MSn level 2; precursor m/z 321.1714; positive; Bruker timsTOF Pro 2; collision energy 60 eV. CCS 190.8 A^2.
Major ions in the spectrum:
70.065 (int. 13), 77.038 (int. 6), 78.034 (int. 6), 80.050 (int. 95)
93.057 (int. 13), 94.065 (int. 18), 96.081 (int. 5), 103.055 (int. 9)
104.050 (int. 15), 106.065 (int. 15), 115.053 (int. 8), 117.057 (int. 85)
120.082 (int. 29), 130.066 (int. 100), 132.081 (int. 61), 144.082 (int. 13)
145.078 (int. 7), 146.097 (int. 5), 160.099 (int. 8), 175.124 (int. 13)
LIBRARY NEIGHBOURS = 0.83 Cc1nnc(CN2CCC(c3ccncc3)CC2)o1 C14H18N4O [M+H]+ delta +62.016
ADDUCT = [M+H]+
CANDIDATE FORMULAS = C19H20N4O (+1.3 ppm), C11H21F5N4O (+1.8 ppm), C12H17FN10 (+6.1 ppm); 31 CHNOPSFCl formulas within 10 ppm
FORMULA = C19H20N4O
PRECURSOR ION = C19H21N4O+
RDBE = 12
NAME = N-(4-cyanophenyl)-2-[4-(pyridin-4-yl)piperidin-1-yl]acetamide
SMILES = c1cc(NC(=O)CN2CCC(c3ccncc3)CC2)ccc1C#N
